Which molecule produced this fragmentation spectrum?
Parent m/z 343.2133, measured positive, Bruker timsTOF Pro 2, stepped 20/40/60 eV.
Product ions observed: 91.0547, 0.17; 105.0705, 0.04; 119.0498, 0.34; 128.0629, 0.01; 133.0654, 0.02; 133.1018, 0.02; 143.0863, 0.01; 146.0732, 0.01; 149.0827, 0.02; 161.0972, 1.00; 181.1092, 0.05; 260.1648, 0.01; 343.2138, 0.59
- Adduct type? [M+H]+
- Identify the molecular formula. C19H26N4O2
- Elucidated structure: CC1(C)Cc2cccc(CN3CC(OC)CC3c3nc(C)n[nH]3)c2O1
